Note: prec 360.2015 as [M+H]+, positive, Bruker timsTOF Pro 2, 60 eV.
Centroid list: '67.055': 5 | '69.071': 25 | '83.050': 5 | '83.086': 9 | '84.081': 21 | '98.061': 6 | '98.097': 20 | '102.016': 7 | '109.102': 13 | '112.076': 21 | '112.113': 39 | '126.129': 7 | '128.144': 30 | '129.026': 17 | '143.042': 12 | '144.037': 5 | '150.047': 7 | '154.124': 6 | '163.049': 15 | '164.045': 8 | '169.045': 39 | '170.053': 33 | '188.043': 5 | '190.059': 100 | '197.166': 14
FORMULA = C16H24F3N5O
SMILES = CC1(C)CCCN(C(=O)NCCNc2nccc(C(F)(F)F)n2)CC1
